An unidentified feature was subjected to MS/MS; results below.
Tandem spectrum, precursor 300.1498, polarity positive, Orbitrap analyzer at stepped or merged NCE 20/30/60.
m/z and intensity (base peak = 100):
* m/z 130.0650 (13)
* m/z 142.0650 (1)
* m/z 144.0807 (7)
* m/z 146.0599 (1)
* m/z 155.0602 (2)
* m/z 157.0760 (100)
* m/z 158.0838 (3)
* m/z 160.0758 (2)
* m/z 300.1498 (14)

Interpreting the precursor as [M+H]+ gives M = 300.1498 - 1.0073, i.e. 299.1425 Da.
Got 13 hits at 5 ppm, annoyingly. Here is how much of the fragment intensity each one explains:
C20H17N3 +0.9 ppm, 98%
C7H16F3N9O -1.6 ppm, 100%
C17H18FN3O -2.9 ppm, 100%
Candidate C20H17N3 preferred (+0.9 ppm, RDBE 14); candidates such as C7H16F3N9O achieve the same coverage only with more heteroatom kinds.
My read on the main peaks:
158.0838 C10H10N2+, loss of C10H8N
157.0760 C10H9N2+, loss of C10H9N
144.0807 C10H10N+, loss of C10H8N2
130.0650 C9H8N+, loss of C11H10N2
Hit: bis(quinolylmethyl)amine, C20H17N3, c1ccc2nc(CNCc3ccc4ccccc4n3)ccc2c1
